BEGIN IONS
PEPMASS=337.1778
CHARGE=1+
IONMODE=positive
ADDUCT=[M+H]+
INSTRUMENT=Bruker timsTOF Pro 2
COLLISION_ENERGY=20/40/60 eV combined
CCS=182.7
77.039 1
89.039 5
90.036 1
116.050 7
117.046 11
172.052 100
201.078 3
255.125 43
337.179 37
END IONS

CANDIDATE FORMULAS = C18H20N6O (+2.0 ppm), C10H24F4N6S (-4.2 ppm), C20H26F2S (-5.4 ppm), C15H30ClN2O2P (-8.4 ppm), C11H25N6O4P (+9.0 ppm); 41 CHNOPSFCl formulas within 10 ppm
FORMULA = C18H20N6O
PRECURSOR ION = C18H21N6O+
FRAGMENTS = 255.125 C14H15N4O+; 172.052 C9H6N3O+; 117.046 C7H5N2+
GROUPS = amide, benzene ring, piperidine, pyrazole
SMILES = Cc1cnn(C2CCCN(C(=O)c3cnn(-c4ccccc4)n3)C2)c1
